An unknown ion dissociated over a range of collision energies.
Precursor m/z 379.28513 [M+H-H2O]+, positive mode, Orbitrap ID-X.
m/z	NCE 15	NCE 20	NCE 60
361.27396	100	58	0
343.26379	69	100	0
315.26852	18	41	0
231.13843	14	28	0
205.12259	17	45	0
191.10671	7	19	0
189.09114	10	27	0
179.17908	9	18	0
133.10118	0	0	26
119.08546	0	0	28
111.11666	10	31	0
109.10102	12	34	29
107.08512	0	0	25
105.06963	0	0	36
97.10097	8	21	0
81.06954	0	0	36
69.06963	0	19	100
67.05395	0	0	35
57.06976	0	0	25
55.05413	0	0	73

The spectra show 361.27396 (C23H37O3+) as the strongest signal at low energy, with 69.06963 (C5H9+) taking its place at high energy.
{"fragments": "361.27396 C23H37O3+; 343.26379 C23H35O2+; 315.26852 C22H35O+; 231.13843 C15H19O2+; 205.12259 C13H17O2+; 191.10671 C12H15O2+; 189.09114 C12H13O2+; 179.17908 C13H23+", "formula": "C23H40O5", "name": "Radiclonic acid", "smiles": "CCC(C)CC(C)CC(CO)CC(C)C=C(C)C=C(CC(C)C(=O)O)C(=O)O"}
